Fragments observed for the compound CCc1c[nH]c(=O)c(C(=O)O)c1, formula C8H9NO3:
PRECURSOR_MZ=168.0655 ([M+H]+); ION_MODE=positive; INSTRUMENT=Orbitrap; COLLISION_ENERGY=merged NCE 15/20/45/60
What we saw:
S [30-100%]: 168.0656
M [5-30%]: 67.0539, 94.0648, 95.0488, 140.0705, 150.0550
W [0-5%]: 65.0383, 77.0382
